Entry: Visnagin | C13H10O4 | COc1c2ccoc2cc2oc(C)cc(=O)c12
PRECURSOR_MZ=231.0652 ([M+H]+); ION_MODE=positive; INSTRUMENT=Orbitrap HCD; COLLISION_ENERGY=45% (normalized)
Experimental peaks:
132.0570,3
160.0521,5
176.0107,3
187.0392,4
216.0420,100
